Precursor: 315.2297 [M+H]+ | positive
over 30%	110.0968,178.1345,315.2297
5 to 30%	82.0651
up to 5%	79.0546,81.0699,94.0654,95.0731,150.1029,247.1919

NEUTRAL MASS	314.2219
CANDIDATE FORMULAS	C17H26N6 (+1.7 ppm), C16H31ClN4 (-4.1 ppm), C11H28F2N6O2 (-5.6 ppm), C14H30N6S (-9.0 ppm); 9 CHNOPSFCl formulas within 10 ppm
FORMULA	C17H26N6
PRECURSOR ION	C17H27N6+
SMILES	c1cnn(CC2CCCCN2Cc2nnc3n2CCCCC3)c1
INSTRUMENT	Bruker timsTOF Pro 2
COLLISION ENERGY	20/40/60 eV combined
CCS	174.7
